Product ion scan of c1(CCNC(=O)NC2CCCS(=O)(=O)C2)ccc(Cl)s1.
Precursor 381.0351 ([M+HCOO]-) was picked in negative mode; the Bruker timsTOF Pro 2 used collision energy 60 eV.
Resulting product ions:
abundant: m/z 63.9626 [O2S-] 97.0120 [C5H5S-]
less abundant: m/z 131.0148 131.0195 124.0209 148.0460
low abundance: m/z 124.0246
CCS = 188.6
